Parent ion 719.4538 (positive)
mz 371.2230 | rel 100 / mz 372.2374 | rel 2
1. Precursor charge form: [2M+Na]+
2. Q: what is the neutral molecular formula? C19H29FN4O
3. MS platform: Bruker timsTOF Pro 2
4. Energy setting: 20 eV
5. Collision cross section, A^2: 279.1
